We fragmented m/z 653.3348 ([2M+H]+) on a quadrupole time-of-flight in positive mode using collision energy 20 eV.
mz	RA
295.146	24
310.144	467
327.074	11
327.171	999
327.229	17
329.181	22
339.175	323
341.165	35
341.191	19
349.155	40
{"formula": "C19H22N2O3", "fragments": "327.171 C19H23N2O3+, 310.144 C19H20NO3+", "smiles": "COCC1(C(N)=O)CCCN1C(=O)Cc1cccc2ccccc12", "name": "2-(methoxymethyl)-1-[2-(naphthalen-1-yl)acetyl]pyrrolidine-2-carboxamide"}
